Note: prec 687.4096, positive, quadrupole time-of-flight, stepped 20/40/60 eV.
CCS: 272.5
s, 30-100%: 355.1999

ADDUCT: [2M+Na]+
NEUTRAL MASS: 332.2100
FORMULA: C19H28N2O3
FRAGMENTS: 355.1999 C19H28N2NaO3+
